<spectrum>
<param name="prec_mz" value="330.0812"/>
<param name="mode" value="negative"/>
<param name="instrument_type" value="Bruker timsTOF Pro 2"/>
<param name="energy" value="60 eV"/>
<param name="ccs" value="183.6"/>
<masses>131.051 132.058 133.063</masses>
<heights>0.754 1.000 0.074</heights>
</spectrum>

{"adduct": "[M-H]-", "formula": "C17H17NO4S", "smiles": "COc1ccc(C2C(C(=O)O)CC(=O)N2Cc2ccsc2)cc1"}
